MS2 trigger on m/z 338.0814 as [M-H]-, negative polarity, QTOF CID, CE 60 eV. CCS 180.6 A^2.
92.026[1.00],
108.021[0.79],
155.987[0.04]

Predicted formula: C14H17N3O5S. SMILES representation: CCN(c1cnn(C)c1)S(=O)(=O)c1ccc(OCC(=O)O)cc1.
